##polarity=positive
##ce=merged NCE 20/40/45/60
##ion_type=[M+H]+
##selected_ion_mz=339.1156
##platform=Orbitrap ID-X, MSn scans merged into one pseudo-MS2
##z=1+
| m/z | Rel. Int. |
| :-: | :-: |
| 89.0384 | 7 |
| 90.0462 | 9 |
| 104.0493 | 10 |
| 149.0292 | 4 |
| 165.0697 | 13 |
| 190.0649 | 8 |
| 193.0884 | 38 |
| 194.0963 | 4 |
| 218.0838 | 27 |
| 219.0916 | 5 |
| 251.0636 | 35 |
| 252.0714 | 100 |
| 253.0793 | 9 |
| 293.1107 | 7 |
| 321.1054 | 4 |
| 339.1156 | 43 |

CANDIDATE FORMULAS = C9H16F2N8O2S (-0.5 ppm), C11H19F5N2O2S (-1.2 ppm), C19H18N2O2S (-1.7 ppm), C10H18N4O9 (+2.8 ppm), C21H19ClO2 (+2.9 ppm); 40 CHNOPSFCl formulas within 5 ppm
FORMULA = C19H18N2O2S
FRAGMENTS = 293.1107 C18H17N2S+; 253.0793 C15H13N2S+; 252.0714 C15H12N2S+; 251.0636 C15H11N2S+; 218.0838 C15H10N2+
NEUTRAL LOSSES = CH2O2 (formic acid (or H2O + CO)) to 293.1107
SMILES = CCC(Sc1nc(-c2ccccc2)c(-c2ccccc2)[nH]1)C(=O)O
NAME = 2-[(4,5-diphenyl-1H-imidazol-2-yl)sulfanyl]butanoic acid
